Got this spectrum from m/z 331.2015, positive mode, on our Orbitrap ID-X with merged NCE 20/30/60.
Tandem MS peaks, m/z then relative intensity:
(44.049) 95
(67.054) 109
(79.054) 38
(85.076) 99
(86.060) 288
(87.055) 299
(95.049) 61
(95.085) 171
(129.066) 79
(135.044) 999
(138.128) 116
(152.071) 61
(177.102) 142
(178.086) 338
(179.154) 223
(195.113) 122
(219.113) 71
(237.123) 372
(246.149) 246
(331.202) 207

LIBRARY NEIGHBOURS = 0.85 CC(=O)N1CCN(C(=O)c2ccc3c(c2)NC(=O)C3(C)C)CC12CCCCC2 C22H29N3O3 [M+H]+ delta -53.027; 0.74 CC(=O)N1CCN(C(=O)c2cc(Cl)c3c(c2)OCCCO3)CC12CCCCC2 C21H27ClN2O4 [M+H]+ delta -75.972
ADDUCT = [M+H]+
CANDIDATE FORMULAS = C17H28F2N2S (+0.3 ppm), C19H26N2O3 (-0.4 ppm), C16H27FN2O4 (-3.8 ppm); 15 CHNOPSFCl formulas within 5 ppm
FORMULA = C19H26N2O3
FRAGMENTS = 237.123 C12H17N2O3+; 178.086 C10H12NO2+; 135.044 C8H7O2+
SMILES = CC(=O)N1CCN(C(=O)c2occ3c2CCC3)CC12CCCCC2
